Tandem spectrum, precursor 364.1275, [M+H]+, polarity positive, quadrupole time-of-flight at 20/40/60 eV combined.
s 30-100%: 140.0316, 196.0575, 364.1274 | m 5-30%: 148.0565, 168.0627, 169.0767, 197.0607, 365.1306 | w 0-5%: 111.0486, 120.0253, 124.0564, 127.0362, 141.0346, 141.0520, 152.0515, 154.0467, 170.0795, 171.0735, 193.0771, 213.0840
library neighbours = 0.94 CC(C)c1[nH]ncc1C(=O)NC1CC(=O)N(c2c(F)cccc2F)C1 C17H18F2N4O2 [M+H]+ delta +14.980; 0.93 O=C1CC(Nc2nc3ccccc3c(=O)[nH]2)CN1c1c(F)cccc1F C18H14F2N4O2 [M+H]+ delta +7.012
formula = C18H16F3N3O2
rdbe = 11
groups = amide, lactam, benzene ring, pyridine, aryl fluoride
smiles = O=C(CCc1cncc(F)c1)NC1CC(=O)N(c2c(F)cccc2F)C1
